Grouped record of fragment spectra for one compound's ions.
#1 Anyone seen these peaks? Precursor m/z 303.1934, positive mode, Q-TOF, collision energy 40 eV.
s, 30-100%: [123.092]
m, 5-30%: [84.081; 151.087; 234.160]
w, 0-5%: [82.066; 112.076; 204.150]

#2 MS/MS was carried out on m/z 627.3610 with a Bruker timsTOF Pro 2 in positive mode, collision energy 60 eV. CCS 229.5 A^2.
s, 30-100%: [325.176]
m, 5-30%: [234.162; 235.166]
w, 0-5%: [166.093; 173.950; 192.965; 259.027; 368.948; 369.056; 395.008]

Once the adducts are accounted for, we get 302.1861 from 303.1934 as [M+H]+, 302.1859 from 627.3610 as [2M+Na]+.
What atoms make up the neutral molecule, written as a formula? C15H22N6O
Formula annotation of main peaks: from the [M+H]+ precursor, 234.160 C13H20N3O+, 204.150 C12H18N3+, 151.087 C8H11N2O+, 123.092 C7H11N2+, 84.081 C5H10N+
Proposed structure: Cc1nn(C)c(C)c1CC(=O)N1CCCC1Cn1ccnn1
Best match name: 1-[(2S)-2-[(1H-1,2,3-triazol-1-yl)methyl]pyrrolidin-1-yl]-2-(1,3,5-trimethyl-1H-pyrazol-4-yl)ethan-1-one
